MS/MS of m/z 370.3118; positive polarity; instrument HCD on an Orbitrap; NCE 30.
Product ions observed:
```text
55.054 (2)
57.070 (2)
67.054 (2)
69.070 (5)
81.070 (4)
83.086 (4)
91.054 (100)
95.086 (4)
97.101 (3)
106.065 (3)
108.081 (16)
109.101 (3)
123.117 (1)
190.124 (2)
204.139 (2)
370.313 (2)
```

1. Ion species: [M+H]+
2. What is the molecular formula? C25H39NO
3. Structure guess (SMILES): C(=O)(CCCCCCCC=CCC=CCCCCC)NCc1ccccc1
4. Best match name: N-Benzyl Linoleamide
